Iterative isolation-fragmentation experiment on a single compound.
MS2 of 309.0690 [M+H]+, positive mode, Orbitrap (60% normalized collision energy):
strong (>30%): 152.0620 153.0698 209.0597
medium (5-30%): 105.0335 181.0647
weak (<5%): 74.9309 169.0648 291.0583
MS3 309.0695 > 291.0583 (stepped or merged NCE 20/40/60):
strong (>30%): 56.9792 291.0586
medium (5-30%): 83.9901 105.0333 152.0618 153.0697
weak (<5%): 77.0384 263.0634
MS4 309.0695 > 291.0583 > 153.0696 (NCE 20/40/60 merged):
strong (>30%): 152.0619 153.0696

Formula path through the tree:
C17H13N2O2S+ -(H2O)-> C17H11N2OS+ -(C5H2N2OS)-> C12H9+
Formula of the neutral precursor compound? C17H12N2O2S. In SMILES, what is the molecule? c1(C(=O)Nc2nccs2)ccc(C(=O)c2ccccc2)cc1.
